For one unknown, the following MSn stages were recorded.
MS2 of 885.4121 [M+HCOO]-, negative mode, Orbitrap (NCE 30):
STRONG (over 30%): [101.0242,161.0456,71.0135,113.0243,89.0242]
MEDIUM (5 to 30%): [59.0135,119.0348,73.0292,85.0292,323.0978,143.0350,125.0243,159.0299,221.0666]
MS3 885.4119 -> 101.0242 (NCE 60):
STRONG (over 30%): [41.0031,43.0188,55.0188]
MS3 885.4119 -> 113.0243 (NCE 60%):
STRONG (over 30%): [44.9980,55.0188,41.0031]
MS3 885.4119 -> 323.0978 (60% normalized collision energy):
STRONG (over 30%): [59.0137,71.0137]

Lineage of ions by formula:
C43H65O19- -(C39H60O16)-> C4H5O3-
C43H65O19- -(C38H60O16)-> C5H5O3-
C43H65O19- -(C31H46O9)-> C12H19O10-
FORMULA	C42H64O17
SMILES	COC1CC(OC2CCC3(C)C(=CCC4C3CCC3(C)C(C5=CC(=O)OC5)CCC43O)C2)OC(C)C1OC1OC(COC2OC(CO)C(O)C(O)C2O)C(O)C(O)C1O
